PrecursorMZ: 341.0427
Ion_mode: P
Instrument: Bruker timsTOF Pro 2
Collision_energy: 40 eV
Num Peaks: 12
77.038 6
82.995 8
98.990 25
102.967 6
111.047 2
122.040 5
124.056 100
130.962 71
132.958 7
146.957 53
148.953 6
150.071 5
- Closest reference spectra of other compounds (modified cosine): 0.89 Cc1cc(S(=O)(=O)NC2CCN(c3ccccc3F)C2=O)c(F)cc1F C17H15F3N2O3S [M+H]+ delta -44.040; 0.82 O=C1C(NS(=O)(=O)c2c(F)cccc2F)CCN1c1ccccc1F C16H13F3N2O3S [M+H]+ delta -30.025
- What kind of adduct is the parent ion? [M+H]+
- Candidate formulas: C14H13FN2O3S2 (+0.8 ppm), C16H8N2O7 (+6.7 ppm), C12H12F4N2OS2 (+8.0 ppm), C14H5F5N4O (-8.6 ppm), C10H9N6O6P (+9.7 ppm); 136 CHNOPSFCl formulas within 10 ppm
- What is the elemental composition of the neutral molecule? C14H13FN2O3S2
- Major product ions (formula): 150.071 C9H9FN+; 146.957 C4H3O2S2+; 130.962 C4H3OS2+; 124.056 C7H7FN+; 122.040 C7H5FN+; 102.967 C3H3S2+; 82.995 C4H3S+; 77.038 C6H5+
- Substructure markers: 77.038 = phenyl
- Tentative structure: O=C1C(NS(=O)(=O)c2cccs2)CCN1c1ccccc1F
